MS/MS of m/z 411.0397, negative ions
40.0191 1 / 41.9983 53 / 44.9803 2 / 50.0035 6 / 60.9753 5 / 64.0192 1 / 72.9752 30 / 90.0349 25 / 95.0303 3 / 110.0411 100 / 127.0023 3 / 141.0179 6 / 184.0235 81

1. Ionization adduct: [M+Cl]-
2. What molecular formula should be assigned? C18H14F2N2O3S
3. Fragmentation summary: 184.0235 C8H7FNOS-; 110.0411 C6H5FN-; 41.9983 CNO-
4. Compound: N-(3-fluorophenyl)-2-[1-(4-fluorophenyl)-2,5-dioxopyrrolidin-3-yl]sulfanylacetamide
5. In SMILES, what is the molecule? O=C(CSC1CC(=O)N(c2ccc(F)cc2)C1=O)Nc1cccc(F)c1
6. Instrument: Orbitrap ID-X, MSn scans merged into one pseudo-MS2
7. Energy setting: NCE 15/20/40/60 merged
